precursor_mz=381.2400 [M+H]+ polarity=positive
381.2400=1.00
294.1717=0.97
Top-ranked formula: C21H28N6O. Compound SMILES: Cc1c(C)n(Cc2ccncc2)c2ncnc(NCCCN3CCOCC3)c12. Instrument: Orbitrap ID-X. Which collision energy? 20% (normalized).
